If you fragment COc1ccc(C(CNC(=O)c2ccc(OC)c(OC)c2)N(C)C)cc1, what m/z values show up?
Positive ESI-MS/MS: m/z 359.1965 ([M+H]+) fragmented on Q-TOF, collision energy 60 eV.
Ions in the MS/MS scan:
{165.0552 | 100% (C9H9O3+); 158.0612 | 3% (C10H8NO+); 137.0601 | 66% (C8H9O2+); 135.0441 | 5% (C8H7O2+); 122.0366 | 44% (C7H6O2+); 121.0288 | 16% (C7H5O2+); 109.0652 | 22% (C7H9O+); 107.0494 | 5% (C7H7O+); 107.0133 | 7%; 105.0341 | 5% (C7H5O+); 94.0417 | 37% (C6H6O+); 92.0260 | 9% (C6H4O+); 91.0544 | 3% (C7H7+); 81.0701 | 6% (C6H9+); 79.0545 | 30% (C6H7+); 77.0389 | 73% (C6H5+); 69.0339 | 3%; 66.0466 | 9% (C5H6+); 65.0387 | 4% (C5H5+)}
